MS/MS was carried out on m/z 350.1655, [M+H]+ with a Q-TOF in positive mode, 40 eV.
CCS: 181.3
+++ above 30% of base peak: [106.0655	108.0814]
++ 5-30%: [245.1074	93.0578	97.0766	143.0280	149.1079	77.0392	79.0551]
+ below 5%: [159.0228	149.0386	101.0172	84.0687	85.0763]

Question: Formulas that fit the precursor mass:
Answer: C15H28ClN3O2S (-2.4 ppm), C16H23N5O2S (+2.8 ppm), C13H22ClF2N7 (-3.2 ppm), C20H25ClFNO (-7.6 ppm), C12H27Cl2F2N5 (-8.4 ppm); 52 CHNOPSFCl formulas within 10 ppm
Question: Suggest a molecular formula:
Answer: C16H23N5O2S
Question: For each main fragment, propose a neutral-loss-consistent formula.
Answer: 245.1074 C9H17N4O2S+, 108.0814 C7H10N+, 106.0655 C7H8N+, 97.0766 C5H9N2+, 93.0578 C6H7N+
Question: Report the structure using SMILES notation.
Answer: Cc1ncccc1CN1CCN(S(=O)(=O)c2cn(C)c(C)n2)CC1
